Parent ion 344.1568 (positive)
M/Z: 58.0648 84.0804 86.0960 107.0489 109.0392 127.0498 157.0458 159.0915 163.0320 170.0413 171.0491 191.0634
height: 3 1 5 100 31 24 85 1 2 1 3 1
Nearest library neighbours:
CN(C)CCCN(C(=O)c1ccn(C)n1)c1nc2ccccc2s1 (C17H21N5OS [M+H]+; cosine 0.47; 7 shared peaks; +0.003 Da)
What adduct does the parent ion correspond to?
[M+H]+
Formula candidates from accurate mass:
C19H19F2N3O (-0.3 ppm), C14H17N9O2 (-2.9 ppm), C12H25NO10 (+4.9 ppm); 27 CHNOPSFCl formulas within 5 ppm
Formula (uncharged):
C19H19F2N3O
Fragment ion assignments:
157.0458 C8H7F2O+; 107.0489 C7H7O+; 58.0648 C3H8N+
Annotated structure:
Cc1nc2ccccc2n1C1CN(Cc2ccc(OC(F)F)cc2)C1
Which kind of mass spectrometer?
Orbitrap ID-X
Energy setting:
60% (normalized)
